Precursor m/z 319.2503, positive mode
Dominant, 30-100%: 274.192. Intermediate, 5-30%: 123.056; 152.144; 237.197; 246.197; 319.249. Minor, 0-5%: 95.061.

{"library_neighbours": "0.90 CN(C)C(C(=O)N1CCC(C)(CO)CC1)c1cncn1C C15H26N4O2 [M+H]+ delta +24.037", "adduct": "[M+H]+", "candidate_formulas": "C16H35N2O2P (-1.9 ppm), C17H35ClN2O (-2.4 ppm), C18H30N4O (+3.3 ppm), C15H34N4OS (-7.3 ppm), C11H27FN10 (+8.2 ppm); 8 CHNOPSFCl formulas within 10 ppm", "formula": "C18H30N4O", "fragments": "274.192 C16H24N3O+; 246.197 C15H24N3+; 237.197 C14H25N2O+; 152.144 C10H18N+; 123.056 C6H7N2O+", "smiles": "CN(C)C(C(=O)N1CCC(C2CCCC2)CC1)c1cncn1C", "instrument": "Bruker timsTOF Pro 2", "collision_energy": "20 eV", "ccs": "184.1"}
